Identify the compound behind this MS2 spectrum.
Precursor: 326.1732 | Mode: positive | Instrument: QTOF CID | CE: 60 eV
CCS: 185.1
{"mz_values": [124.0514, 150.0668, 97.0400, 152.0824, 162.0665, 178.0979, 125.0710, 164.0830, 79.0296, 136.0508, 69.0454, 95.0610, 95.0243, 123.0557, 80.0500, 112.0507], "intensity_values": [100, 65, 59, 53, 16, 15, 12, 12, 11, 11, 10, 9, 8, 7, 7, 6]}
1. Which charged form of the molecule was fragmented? [M+H]+
2. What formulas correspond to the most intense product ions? 178.0979 C9H12N3O+; 164.0830 C8H10N3O+; 162.0665 C8H8N3O+; 152.0824 C7H10N3O+; 150.0668 C7H8N3O+; 125.0710 C6H9N2O+; 124.0514 C5H6N3O+; 97.0400 C4H5N2O+
3. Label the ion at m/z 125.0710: C6H9N2O+
4. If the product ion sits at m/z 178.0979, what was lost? C7H8N4
5. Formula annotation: C16H19N7O
6. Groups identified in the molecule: aniline nitrogen; nitrile; piperidine
7. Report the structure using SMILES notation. CCn1ccnc(N2CCC(Nc3cnc(C#N)cn3)CC2)c1=O
